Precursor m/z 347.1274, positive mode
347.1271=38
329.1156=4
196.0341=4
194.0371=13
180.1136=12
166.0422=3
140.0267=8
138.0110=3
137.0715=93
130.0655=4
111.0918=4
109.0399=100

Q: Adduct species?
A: [M+H]+
Q: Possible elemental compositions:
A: C17H19ClN4O2 (+1.4 ppm), C17H21F3O2S (-3.8 ppm), C11H19F4N4O2P (+5.6 ppm), C14H25ClF2O3S (+5.8 ppm), C20H17F3O2 (+5.9 ppm); 88 CHNOPSFCl formulas within 10 ppm
Q: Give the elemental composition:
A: C17H19ClN4O2
Q: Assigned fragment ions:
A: 194.0371 C10H9ClNO+, 137.0715 C7H9N2O+, 109.0399 C5H5N2O+
Q: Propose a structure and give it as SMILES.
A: CCn1nc(C)cc1C(=O)NC1CCN(c2cccc(Cl)c2)C1=O
Q: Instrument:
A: Bruker timsTOF Pro 2
Q: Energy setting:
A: 20/40/60 eV combined
Q: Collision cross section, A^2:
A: 192.1
